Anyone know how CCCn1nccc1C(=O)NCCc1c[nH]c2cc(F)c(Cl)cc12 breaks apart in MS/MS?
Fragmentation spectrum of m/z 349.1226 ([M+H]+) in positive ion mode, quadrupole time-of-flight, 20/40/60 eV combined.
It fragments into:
Minor: 160.0562 [C10H7FN+]
Intermediate: 112.0508 [C4H6N3O+]; 307.0761 [C14H13ClFN4O+]
Dominant: 95.0242 [C4H3N2O+]; 161.0642 [C10H8FN+]; 196.0332 [C10H8ClFN+]; 349.1230 [C17H19ClFN4O+]
Collision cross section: 174.7
